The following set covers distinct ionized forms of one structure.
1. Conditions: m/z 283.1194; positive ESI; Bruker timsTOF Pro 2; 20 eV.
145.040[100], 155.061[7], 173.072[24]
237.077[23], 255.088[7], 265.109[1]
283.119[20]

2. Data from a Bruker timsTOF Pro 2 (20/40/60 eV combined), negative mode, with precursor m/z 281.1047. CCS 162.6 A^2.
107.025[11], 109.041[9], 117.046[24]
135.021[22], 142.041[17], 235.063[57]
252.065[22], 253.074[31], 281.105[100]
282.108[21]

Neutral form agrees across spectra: 282.1121 from 283.1194 as [M+H]+; 282.1120 from 281.1047 as [M-H]-.
Question: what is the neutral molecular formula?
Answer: C15H14N4O2
Question: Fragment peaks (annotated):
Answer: from the [M-H]- precursor, 253.074 C13H9N4O2-; 252.065 C13H8N4O2-; 235.063 C13H7N4O-; 135.021 C6H3N2O2-; 117.046 C7H5N2-
Question: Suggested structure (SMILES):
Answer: CCOc1ncccc1NC(=O)c1cccc2cn[nH]c12
Question: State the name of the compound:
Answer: N-(2-ethoxypyridin-3-yl)-1H-indazole-7-carboxamide
